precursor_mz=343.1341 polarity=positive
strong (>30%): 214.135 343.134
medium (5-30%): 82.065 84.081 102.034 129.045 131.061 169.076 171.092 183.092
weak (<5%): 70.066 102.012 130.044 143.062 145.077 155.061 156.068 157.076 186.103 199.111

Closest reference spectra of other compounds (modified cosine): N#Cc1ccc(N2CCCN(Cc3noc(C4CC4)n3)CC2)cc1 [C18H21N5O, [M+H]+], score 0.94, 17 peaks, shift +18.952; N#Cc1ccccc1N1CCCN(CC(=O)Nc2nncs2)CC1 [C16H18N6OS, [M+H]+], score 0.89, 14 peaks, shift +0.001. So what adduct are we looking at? [M+H]+. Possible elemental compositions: C16H18N6OS (+1.6 ppm), C8H14F4N10O (-5.8 ppm), C14H24ClFO6 (+6.7 ppm); 72 CHNOPSFCl formulas within 10 ppm. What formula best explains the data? C16H18N6OS. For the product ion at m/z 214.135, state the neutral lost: C3H3N3OS. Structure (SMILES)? n1csc(NC(=O)CN2CCCN(c3ccc(C#N)cc3)CC2)n1. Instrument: Bruker timsTOF Pro 2. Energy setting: stepped 20/40/60 eV. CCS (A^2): 182.2.
